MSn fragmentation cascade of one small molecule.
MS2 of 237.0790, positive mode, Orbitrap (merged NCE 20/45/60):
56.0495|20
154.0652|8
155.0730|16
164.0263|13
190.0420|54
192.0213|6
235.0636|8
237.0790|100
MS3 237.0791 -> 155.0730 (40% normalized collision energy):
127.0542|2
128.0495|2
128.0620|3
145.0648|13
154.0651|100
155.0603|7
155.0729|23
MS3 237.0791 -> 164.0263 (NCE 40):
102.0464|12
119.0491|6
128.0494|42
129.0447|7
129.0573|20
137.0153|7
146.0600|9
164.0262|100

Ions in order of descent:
C12H14ClN2O+ -(CH5ClNO)-> C11H9N+
C12H14ClN2O+ -(C3H7NO)-> C9H7ClN+
adduct	[M+H]+
formula	C12H13ClN2O
smiles	C1CC2(CCN1)C(=O)Nc1cc(Cl)ccc12
